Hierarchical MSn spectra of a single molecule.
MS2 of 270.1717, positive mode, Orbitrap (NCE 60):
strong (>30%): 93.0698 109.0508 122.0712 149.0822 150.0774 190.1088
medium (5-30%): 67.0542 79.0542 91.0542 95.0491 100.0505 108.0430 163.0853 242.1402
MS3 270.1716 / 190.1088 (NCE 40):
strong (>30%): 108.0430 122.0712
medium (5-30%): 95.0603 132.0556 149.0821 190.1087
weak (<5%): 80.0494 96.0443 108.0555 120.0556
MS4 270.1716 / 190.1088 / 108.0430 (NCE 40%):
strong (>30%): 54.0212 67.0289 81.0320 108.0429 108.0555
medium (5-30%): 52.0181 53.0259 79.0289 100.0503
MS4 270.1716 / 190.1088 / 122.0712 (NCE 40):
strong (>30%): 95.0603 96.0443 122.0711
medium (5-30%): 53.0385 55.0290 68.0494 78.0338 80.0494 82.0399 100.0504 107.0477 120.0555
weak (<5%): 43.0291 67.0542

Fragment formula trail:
C15H20N5+, minus C6H8 gives C9H12N5+
1. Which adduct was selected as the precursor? [M+H]+
2. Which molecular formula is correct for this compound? C15H19N5
3. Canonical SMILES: Cc1nc(NCC2CC3C=CC2CC3)cc2nncn12
